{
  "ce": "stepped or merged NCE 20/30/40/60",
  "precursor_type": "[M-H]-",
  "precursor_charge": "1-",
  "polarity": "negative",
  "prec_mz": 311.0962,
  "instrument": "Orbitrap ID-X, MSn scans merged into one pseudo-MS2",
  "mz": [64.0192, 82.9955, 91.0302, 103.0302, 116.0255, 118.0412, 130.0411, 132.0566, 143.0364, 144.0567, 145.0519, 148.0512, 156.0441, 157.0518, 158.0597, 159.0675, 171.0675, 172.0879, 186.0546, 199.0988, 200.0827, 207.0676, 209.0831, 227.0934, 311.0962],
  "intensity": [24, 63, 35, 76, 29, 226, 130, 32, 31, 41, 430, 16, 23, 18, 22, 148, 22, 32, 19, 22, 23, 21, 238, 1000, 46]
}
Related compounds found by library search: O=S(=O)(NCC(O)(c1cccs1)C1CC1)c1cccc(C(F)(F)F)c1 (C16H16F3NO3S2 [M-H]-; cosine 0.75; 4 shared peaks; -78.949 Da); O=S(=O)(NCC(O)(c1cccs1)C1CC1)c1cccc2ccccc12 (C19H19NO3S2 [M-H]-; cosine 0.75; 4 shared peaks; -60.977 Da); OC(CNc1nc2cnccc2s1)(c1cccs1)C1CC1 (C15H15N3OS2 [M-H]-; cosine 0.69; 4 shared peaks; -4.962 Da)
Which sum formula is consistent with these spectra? C16H16N4OS
MS2 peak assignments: 227.0934 C12H11N4O-, 209.0831 C12H9N4-, 159.0675 C8H7N4-, 145.0519 C7H5N4-, 130.0411 C7H4N3-
Give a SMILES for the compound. OC(CNc1ncnc2ncccc12)(c1cccs1)C1CC1
